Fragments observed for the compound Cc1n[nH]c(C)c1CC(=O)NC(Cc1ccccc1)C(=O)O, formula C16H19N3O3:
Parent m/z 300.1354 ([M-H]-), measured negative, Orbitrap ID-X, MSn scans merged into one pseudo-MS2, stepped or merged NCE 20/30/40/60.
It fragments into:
m/z (Th)	41.998	72.009	91.055	103.055	147.045	164.071	300.135
Relative	4	28	4	9	100	86	19
